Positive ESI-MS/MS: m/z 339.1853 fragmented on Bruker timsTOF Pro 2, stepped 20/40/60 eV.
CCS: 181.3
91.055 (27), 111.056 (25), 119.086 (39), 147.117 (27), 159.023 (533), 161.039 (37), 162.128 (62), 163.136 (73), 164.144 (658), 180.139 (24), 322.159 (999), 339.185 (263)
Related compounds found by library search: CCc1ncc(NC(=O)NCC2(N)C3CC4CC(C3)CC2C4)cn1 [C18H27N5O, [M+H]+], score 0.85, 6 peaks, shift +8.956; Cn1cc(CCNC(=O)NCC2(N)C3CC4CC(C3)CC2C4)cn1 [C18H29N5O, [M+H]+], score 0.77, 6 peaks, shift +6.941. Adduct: [M+H]+. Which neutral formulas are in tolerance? C16H26N4O2S (+1.1 ppm), C15H31ClN2O2S (-4.3 ppm), C18H27ClN2O2 (+5.7 ppm), C14H25F3N4S (+8.3 ppm); 35 CHNOPSFCl formulas within 10 ppm. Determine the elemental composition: C16H26N4O2S. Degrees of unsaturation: 6. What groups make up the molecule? primary amine; sulfonamide; pyrazole. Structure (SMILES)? Cc1n[nH]c(C)c1S(=O)(=O)NCC1(N)C2CC3CC(C2)CC1C3.
